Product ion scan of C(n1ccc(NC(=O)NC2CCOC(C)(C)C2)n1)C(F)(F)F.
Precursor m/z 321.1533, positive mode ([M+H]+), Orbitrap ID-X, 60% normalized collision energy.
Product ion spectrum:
41.0386 = 9 C3H5+
44.0495 = 22 C2H6N+
55.0542 = 31 C4H7+
56.0494 = 54 C3H6N+
67.0541 = 32 C5H7+
69.0698 = 68 C5H9+
74.0599 = 23 C3H8NO+
83.0854 = 7 C6H11+
95.0854 = 38 C7H11+
122.0348 = 26 C5H4N3O+
172.0317 = 32 C6H4F2N3O+
192.0377 = 100 C6H5F3N3O+
